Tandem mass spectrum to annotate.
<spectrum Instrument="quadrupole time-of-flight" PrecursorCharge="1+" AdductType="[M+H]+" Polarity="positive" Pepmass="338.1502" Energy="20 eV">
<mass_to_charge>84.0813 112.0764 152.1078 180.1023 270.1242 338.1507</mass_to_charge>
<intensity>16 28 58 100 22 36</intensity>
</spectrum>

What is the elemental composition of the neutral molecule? C19H19N3O3
2D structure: O=C(C1CC1)N1CCCC(c2nc(-c3cc4ccccc4o3)no2)C1
